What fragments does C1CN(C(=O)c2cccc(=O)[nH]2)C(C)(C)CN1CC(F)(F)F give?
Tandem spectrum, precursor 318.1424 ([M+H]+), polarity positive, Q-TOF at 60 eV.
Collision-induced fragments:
msms = [
    (121.0403,100),
    (94.0295,98),
    (103.0298,22),
    (66.0349,9),
    (122.0242,8,"C6H4NO2+"),
    (165.0667,7,"C8H9N2O2+"),
    (76.0194,3)
]
Collision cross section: 166.7
